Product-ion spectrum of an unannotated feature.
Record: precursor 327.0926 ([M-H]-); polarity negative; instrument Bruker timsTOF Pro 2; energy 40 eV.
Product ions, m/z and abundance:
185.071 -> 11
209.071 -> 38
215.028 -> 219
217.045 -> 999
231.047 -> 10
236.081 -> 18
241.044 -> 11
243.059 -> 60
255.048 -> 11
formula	C16H16N4O2S
smiles	Cc1nnc(C(C)Sc2nc(=O)c(C)c(-c3ccccc3)[nH]2)o1
